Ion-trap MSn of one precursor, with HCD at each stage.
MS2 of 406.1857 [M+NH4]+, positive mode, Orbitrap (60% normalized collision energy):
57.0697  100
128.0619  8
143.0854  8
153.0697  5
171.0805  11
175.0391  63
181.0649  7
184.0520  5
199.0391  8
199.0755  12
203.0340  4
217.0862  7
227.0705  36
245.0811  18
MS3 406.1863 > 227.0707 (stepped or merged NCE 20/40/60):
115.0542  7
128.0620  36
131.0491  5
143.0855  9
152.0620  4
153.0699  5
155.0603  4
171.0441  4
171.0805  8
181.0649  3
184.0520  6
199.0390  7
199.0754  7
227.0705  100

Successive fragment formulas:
C21H28NO7+ -(C7H17NO4)-> C14H11O3+
What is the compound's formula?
C21H24O7
Suggested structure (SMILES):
CCC(C)C(=O)OC1C(OC(C)=O)c2c(ccc3ccc(=O)oc23)OC1(C)C
What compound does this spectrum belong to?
Visnadine
